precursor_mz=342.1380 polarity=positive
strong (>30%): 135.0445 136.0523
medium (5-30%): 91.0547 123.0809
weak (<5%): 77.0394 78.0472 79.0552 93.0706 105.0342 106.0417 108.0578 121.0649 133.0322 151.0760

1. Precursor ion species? [M+H]+
2. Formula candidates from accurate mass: C14H17F2N5O3 (+2.3 ppm), C16H23NO5S (+3.0 ppm), C14H26ClFNO3P (-4.6 ppm), C9H18ClF2N9O (+4.8 ppm), C16H20FNO6 (+9.6 ppm); 51 CHNOPSFCl formulas within 10 ppm
3. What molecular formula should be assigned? C16H23NO5S
4. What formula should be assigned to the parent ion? C16H24NO5S+
5. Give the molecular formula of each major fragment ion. 136.0523 C8H8O2+, 135.0445 C8H7O2+, 123.0809 C8H11O+, 91.0547 C7H7+, 78.0472 C6H6+
6. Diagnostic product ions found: 77.0394 = phenyl
7. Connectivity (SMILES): COc1cc(C)ccc1OCCC(=O)NC1(C)CCS(=O)(=O)C1
8. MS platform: Bruker timsTOF Pro 2
9. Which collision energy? 60 eV
